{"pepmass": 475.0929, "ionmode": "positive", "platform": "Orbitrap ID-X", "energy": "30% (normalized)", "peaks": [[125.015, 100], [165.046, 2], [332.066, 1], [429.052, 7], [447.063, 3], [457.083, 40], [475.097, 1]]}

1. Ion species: [M+H]+
2. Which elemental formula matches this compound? C22H20Cl2N4O4
3. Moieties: alcohol, benzene ring, imidazole, pyrimidine, aryl chloride
4. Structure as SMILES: Cn1c(=O)n(CCCO)c(=O)c2c1nc(Oc1cccc(Cl)c1)n2Cc1ccc(Cl)cc1
